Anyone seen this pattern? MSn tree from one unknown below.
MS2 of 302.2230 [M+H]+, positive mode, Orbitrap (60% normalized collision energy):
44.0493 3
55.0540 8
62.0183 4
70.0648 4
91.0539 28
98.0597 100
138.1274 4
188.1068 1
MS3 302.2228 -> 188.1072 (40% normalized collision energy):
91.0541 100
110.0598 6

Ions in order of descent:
C18H28N3O+ -(C6H14N2)-> C12H14NO+
Molecular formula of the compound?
C18H27N3O
Connectivity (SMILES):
NC(=O)C1(N2CCCCC2)CCN(Cc2ccccc2)CC1
